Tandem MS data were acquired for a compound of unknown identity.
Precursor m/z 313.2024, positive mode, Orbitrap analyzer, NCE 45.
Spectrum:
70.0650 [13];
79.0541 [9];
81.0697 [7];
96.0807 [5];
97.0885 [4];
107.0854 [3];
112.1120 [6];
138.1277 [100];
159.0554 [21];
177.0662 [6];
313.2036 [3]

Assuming [M+H]+, what neutral mass results? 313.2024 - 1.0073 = 312.1951 Da.
Only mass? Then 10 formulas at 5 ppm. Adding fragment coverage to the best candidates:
C18H24N4O +0.4 ppm, 97%
C15H25FN4O2 -3.3 ppm, 84%
C13H24F4N4 +4.5 ppm, 77%
C16H29N2O2P -4.9 ppm, 84%
Most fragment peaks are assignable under C18H24N4O, so it is kept (+0.4 ppm, RDBE 9).
Assign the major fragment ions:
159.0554 C9H7N2O+, loss of C9H18N2
138.1277 C9H16N+, loss of C9H9N3O
81.0697 C6H9+, loss of C12H16N4O
79.0541 C6H7+, loss of C12H18N4O
70.0650 C4H8N+, loss of C14H17N3O
Proposed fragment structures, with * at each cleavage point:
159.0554 *C(=O)c1nn(C)c2ccccc12
138.1277 *C1CC2CCCC(C1)N2C
Compound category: Benzopyrazoles / Indazoles
Result: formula C18H24N4O, SMILES CN1C2CCCC1CC(NC(=O)c1nn(C)c3ccccc13)C2
